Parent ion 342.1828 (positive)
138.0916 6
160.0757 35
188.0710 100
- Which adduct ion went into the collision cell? [M+H]+
- So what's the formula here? C19H23N3O3
- RDBE: 10
- Annotated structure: O=C1CC2(NC(=O)CN3CCc4ccccc4C3=O)CCCCC2N1
- Compound: rac-N-[(3aR,7aS)-2-oxo-octahydro-1H-indol-3a-yl]-2-(1-oxo-1,2,3,4-tetrahydroisoquinolin-2-yl)acetamide
- Instrument: Bruker timsTOF Pro 2
- Energy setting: 20 eV
- CCS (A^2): 180.8
